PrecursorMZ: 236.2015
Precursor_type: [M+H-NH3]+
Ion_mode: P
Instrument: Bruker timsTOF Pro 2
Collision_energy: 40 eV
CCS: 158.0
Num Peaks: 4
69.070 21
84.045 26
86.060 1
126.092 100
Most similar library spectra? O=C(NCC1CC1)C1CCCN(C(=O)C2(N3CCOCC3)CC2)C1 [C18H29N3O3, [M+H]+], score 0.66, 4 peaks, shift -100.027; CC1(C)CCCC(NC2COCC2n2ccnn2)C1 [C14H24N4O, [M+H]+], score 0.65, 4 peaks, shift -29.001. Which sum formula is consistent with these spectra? C15H28N2O. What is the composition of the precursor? C15H26NO+. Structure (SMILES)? CCC1CCC(N(C(=O)CCCN)C2CC2)CC1.
